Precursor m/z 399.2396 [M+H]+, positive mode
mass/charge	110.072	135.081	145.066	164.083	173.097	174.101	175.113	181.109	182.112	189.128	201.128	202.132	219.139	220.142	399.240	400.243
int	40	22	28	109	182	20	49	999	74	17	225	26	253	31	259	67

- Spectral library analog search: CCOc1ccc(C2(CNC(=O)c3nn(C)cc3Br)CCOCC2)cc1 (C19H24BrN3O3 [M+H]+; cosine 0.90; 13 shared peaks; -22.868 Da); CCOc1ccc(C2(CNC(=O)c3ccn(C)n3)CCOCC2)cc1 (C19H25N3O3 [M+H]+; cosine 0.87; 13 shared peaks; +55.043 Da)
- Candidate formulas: C22H30N4O3 (+1.3 ppm), C20H32F2N4S (+1.9 ppm), C18H38O7S (-3.8 ppm); 59 CHNOPSFCl formulas within 10 ppm
- Based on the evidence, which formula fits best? C22H30N4O3
- Structure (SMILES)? CCOc1ccc(C2(CNC3CCN(c4cnn(C)c4)C3=O)CCOCC2)cc1
- Which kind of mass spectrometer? Bruker timsTOF Pro 2
- Which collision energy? 20 eV
- Collision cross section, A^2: 206.6
